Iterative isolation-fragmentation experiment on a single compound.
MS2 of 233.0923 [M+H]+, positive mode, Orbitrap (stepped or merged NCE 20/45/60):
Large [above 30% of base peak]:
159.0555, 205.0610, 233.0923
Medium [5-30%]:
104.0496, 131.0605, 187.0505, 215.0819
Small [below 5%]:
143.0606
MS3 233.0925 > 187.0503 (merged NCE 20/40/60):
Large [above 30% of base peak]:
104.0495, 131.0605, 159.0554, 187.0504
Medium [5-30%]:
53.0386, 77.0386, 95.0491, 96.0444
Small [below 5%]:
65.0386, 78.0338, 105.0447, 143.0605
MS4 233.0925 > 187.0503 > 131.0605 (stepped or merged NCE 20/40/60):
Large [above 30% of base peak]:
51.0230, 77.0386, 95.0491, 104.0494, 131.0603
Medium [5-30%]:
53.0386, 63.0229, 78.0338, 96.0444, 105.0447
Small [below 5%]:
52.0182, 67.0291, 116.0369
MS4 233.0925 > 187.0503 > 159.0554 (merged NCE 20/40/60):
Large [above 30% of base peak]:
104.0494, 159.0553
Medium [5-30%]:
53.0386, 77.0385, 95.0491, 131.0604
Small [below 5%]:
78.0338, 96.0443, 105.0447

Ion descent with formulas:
C12H13N2O3+ -(C2H6O)-> C10H7N2O2+ -(C2O2)-> C8H7N2+
C12H13N2O3+ -(C2H6O)-> C10H7N2O2+ -(CO)-> C9H7N2O+
formula	C12H12N2O3
class	Naphthyridines
smiles	CCn1cc(C(=O)O)c(=O)c2ccc(C)nc21
name	nalidixic acid
reported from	Phaseolus vulgaris
